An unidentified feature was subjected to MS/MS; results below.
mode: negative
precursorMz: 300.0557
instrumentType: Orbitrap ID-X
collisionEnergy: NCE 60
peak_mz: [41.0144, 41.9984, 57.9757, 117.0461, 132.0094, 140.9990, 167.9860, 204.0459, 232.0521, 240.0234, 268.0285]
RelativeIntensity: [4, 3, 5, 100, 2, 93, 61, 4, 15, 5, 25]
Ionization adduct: [M-H]-
What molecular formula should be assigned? C15H12ClN3O2
Name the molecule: N-(5-chloro-2-methoxyphenyl)-1H-indazole-3-carboxamide
Structure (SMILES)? COc1ccc(Cl)cc1NC(=O)c1n[nH]c2ccccc12
